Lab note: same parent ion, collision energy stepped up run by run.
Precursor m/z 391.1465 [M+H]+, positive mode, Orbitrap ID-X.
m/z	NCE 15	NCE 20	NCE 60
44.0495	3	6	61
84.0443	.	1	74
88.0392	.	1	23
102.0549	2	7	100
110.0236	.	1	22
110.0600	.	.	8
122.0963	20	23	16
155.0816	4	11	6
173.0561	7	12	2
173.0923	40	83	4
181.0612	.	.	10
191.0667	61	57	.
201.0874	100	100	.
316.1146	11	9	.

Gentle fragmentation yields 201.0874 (C8H13N2O4+) as the main ion, while stronger fragmentation makes 102.0549 (C4H8NO2+) the main ion.
fragments: 316.1146 C12H18N3O7+, 201.0874 C8H13N2O4+, 191.0667 C6H11N2O5+, 181.0612 C8H9N2O3+, 173.0923 C7H13N2O3+, 173.0561 C6H9N2O4+, 155.0816 C7H11N2O2+, 110.0236 C5H4NO2+
formula: C14H22N4O9
name: Epitalon
smiles: CC(N)C(=O)NC(CCC(=O)O)C(=O)NC(CC(=O)O)C(=O)NCC(=O)O
